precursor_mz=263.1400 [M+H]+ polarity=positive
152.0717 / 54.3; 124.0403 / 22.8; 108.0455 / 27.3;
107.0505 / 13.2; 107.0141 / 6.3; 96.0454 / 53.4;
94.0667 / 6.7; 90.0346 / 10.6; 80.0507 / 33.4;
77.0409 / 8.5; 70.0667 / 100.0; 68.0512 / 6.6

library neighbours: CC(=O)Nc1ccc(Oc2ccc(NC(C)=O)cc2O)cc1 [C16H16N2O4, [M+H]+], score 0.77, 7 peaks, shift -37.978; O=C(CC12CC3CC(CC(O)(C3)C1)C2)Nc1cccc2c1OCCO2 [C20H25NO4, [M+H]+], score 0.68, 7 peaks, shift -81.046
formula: C14H18N2O3
fragments: 152.0717 C8H10NO2+; 108.0455 C6H6NO+; 96.0454 C5H6NO+; 80.0507 C5H6N+; 70.0667 C4H8N+
diagnostic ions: 77.0409 = phenyl; 70.0667 = pyrrolinium (proline/pyrrolidine immonium)
smiles: O=C(CC1CCCN1)Nc1cccc2c1OCCO2
name: N-(2,3-dihydro-1,4-benzodioxin-5-yl)-2-(pyrrolidin-2-yl)acetamide
instrument: Bruker timsTOF Pro 2
collision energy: 60 eV
